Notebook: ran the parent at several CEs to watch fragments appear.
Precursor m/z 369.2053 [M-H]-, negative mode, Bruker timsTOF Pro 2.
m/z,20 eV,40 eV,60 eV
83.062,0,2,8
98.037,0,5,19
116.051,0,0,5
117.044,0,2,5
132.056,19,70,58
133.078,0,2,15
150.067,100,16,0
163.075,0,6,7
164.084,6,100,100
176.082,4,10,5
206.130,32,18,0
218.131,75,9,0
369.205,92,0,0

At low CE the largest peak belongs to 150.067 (C7H8N3O-); by high CE, 164.084 (C8H10N3O-) is largest.
For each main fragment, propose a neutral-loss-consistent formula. 218.131 C12H16N3O-; 206.130 C11H16N3O-; 164.084 C8H10N3O-; 150.067 C7H8N3O-; 132.056 C7H6N3-; 98.037 C3H4N3O-. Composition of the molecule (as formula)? C19H26N6O2. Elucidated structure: CNc1ncccc1C(=O)N1CCC(C2CC2)C1c1n[nH]c(=O)n1C(C)C.
